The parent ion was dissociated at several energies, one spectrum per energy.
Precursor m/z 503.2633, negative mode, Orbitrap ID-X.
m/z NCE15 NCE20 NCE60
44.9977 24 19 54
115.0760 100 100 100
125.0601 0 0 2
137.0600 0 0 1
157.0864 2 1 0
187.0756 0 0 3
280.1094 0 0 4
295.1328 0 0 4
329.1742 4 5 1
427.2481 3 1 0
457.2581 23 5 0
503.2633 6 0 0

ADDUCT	[M+HCOO]-
FORMULA	C27H38O6
CLASS	Pregnane steroids
SMILES	CC(C)(C)CC(=O)OCC(=O)C1(O)CCC2C3CCC4=CC(=O)C=CC4(C)C3C(O)CC21C
NAME	prednisolone tebutate
